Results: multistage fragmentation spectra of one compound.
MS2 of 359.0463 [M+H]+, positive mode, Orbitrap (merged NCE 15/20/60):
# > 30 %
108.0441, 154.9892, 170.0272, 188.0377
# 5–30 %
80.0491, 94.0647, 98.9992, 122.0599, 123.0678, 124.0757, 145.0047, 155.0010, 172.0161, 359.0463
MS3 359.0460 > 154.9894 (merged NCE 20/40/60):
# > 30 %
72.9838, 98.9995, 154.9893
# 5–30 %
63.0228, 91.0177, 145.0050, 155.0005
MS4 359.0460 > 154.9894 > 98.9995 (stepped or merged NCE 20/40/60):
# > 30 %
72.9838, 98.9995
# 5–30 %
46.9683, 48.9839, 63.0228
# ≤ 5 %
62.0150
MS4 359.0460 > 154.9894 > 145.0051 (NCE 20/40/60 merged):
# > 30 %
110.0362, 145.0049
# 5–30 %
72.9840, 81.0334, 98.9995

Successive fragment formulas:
C14H16ClN2O5S+ -(C7H12N2O3S)-> C7H4ClO2+ -(C2O2)-> C5H4Cl+
formula: C14H15ClN2O5S
smiles: NC(=O)C1CCS(=O)(=O)C12CN(C(=O)c1ccc(Cl)c(O)c1)C2
